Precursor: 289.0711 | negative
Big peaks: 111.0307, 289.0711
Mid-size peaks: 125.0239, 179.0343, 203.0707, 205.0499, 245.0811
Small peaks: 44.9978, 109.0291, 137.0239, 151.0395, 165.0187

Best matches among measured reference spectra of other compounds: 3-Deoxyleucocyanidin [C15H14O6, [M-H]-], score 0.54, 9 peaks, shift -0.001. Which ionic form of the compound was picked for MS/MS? [M-H]-. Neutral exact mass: 290.0790. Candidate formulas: C15H14O6 (-2.3 ppm), C12H6N10 (+2.4 ppm), C11H10F4N4O (-2.4 ppm); 23 CHNOPSFCl formulas within 5 ppm. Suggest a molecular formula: C15H14O6. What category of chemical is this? Flavonoids / Flavans. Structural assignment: Oc1cc(O)c2c(c1)OC(c1ccc(O)c(O)c1)C(O)C2. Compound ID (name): (+)-catechin. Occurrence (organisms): Camellia sinensis, Vitis vinifera and others. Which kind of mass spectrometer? Orbitrap ID-X. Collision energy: NCE 20%.
